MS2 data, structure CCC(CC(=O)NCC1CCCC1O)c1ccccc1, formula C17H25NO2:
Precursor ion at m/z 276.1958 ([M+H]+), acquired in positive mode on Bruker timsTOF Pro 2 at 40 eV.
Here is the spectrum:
- DOMINANT: 91.0548 [C7H7+]
- INTERMEDIATE: 81.0706 [C6H9+]; 98.0973 [C6H12N+]; 119.0861 [C9H11+]
- MINOR: 79.0549 [C6H7+]; 116.1074 [C6H14NO+]
